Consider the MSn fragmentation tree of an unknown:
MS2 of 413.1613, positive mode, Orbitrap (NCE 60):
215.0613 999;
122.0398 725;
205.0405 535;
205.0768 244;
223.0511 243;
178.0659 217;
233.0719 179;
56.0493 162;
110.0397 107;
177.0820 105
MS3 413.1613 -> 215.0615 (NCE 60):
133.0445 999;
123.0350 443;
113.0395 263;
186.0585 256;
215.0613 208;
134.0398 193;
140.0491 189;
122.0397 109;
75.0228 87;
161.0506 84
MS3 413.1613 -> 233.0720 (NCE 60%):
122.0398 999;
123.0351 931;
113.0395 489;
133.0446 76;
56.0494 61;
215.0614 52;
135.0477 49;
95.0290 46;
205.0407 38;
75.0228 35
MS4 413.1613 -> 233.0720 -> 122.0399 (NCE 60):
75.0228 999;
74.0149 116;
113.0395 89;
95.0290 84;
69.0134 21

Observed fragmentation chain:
C21H22FN4O4+ -(C9H14N2O3)-> C12H8FN2O+
C21H22FN4O4+ -(C9H12N2O2)-> C12H10FN2O2+
How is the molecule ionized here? [M+H]+. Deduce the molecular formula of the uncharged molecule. C21H21FN4O4. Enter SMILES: CCOc1cn(-c2ccc(F)cc2)nc1C(=O)N1CCN(C(=O)c2ccco2)CC1.
